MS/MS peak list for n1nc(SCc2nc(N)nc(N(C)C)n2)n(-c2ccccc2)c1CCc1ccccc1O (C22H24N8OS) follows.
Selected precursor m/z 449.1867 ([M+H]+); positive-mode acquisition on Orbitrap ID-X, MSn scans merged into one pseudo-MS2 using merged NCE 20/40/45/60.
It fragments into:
DOMINANT at m/z 71.0603; 158.0712 [C9H8N3+]; 160.0869 [C9H10N3+]; 172.0869 [C10H10N3+]; 184.0651 [C6H10N5S+]; 266.1285 [C16H16N3O+].
INTERMEDIATE at m/z 43.0291; 77.0385 [C6H5+]; 104.0494; 107.0491 [C7H7O+]; 131.0604; 159.0791 [C9H9N3+].
